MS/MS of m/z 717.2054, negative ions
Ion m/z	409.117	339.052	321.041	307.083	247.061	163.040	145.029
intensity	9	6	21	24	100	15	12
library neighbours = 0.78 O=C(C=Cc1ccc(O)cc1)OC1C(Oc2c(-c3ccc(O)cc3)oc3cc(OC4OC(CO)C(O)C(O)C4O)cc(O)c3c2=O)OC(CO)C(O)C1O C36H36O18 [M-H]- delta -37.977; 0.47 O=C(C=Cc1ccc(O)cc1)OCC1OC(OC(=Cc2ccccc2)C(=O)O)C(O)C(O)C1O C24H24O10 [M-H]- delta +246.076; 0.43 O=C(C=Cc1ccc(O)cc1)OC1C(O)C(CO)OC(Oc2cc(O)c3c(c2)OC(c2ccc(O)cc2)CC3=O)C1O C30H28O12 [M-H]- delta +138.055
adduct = [M-H]-
formula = C34H38O17
diagnostic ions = 163.040 = coumarate
class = Organic oxygen compounds / Organooxygen compounds
name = Aloenin B
smiles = OC1C(O)C(CO)OC(Oc2cc(C)c(-c3cc(OC)cc(=O)o3)c(OC3OC(CO)C(O)C(O)C3OC(=O)C=Cc3ccc(O)cc3)c2)C1O
reported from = Aloe vera, Aloe ferox and others
instrument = Orbitrap ID-X
collision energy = NCE 30
